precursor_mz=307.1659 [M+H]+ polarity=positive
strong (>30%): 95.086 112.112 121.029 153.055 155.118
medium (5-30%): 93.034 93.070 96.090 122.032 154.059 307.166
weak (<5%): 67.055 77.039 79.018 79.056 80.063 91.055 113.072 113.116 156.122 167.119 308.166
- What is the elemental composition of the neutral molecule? C16H22N2O4
- What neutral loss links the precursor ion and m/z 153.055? C8H14N2O
- Output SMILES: COC(=O)c1cc(CNC(=O)NC(C2CC2)C2CC2)oc1C
- MS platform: Bruker timsTOF Pro 2
- Collision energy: stepped 20/40/60 eV
- CCS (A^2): 173.9
